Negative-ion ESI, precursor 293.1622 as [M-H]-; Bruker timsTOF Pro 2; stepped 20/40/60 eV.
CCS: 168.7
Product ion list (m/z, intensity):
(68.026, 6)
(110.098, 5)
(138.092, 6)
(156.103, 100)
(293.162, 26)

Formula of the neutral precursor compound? C14H22N4O3
Identify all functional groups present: carboxylic acid, amide, piperidine
Proposed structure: O=C(O)CCC1CCCCN1C(=O)CCCn1cncn1
